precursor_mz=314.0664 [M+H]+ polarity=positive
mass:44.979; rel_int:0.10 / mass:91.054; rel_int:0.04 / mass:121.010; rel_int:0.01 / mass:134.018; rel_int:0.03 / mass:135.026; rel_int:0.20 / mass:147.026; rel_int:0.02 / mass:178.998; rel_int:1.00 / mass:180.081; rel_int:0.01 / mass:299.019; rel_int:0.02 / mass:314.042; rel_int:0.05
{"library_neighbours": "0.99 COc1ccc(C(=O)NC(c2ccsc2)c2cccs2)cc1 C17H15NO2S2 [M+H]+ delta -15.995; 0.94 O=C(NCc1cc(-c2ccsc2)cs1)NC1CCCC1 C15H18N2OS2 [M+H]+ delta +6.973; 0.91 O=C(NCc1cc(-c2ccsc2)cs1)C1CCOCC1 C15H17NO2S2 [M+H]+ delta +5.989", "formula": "C17H15NOS2", "smiles": "Cc1ccccc1C(=O)NC(c1ccsc1)c1cccs1", "instrument": "Orbitrap ID-X", "collision_energy": "NCE 20/45/60 merged"}
